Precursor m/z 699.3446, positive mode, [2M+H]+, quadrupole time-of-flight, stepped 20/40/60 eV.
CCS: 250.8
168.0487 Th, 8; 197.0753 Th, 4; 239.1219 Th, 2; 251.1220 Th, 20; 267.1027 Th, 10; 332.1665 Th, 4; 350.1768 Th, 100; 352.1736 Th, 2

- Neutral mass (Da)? 349.1685
- Identify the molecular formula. C15H23N7OS
- Interpreted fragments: 350.1768 C15H24N7OS+, 332.1665 C15H22N7S+
- Groups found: amide, piperidine, thiazole
- Structure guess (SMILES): CC(C)(C)c1nc(C(=O)N2CCC(Nc3nc(N)n[nH]3)CC2)cs1
- Title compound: N5-[1-(2-tert-butyl-1,3-thiazole-4-carbonyl)piperidin-4-yl]-1H-1,2,4-triazole-3,5-diamine
